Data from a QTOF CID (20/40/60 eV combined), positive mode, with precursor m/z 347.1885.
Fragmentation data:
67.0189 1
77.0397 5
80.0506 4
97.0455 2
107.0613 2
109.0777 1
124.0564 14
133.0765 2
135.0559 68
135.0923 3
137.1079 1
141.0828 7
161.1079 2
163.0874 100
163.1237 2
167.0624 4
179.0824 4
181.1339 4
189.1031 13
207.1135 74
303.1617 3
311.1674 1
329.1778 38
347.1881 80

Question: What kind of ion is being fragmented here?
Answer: [M+H]+
Question: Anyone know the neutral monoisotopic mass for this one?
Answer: 346.1805
Question: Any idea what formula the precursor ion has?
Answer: C18H24FN4O2+
Question: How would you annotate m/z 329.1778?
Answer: C18H22FN4O+
Question: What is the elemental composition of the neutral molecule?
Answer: C18H23FN4O2
Question: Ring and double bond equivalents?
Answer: 9
Question: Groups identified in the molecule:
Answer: amide; pyridine; pyrazole; aryl fluoride
Question: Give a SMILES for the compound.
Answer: CCn1nc2c(c1C(=O)NCc1nccc(C)c1F)CC(C)OC2C
